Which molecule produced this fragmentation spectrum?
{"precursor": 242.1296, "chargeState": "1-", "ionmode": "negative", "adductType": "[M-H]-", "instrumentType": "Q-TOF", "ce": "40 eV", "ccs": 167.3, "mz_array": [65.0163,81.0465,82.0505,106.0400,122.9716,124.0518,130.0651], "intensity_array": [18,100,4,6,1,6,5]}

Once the [M-H]- adduct is accounted for, M = 242.1296 + 1.0073 = 243.1369 Da.
Mass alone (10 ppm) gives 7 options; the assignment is C14H17N3O, error -1.2 ppm, RDBE 8.
Explaining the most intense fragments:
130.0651 C9H8N-, loss of C5H8N2O
124.0518 C5H6N3O-, loss of C9H10
106.0400 C5H4N3-, loss of C9H12O
81.0465 C4H5N2-, loss of C10H11NO
65.0163 C3HN2-, loss of C11H15NO
Confirmed: Cc1ccc(CNC(=O)c2cc(C)n[nH]2)c(C)c1 (C14H17N3O).
